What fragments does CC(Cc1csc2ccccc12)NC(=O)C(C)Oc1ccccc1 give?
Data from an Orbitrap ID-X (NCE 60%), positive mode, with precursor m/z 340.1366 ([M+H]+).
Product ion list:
44.049 <0.23> [C2H6N+] 93.069 <0.16> [C7H9+] 121.064 <0.58> [C8H9O+]
134.018 <0.12> [C8H6S+] 142.077 <0.29> 147.026 <1.00> [C9H7S+]
160.034 <0.10> [C10H8S+] 175.057 <0.44> [C11H11S+]
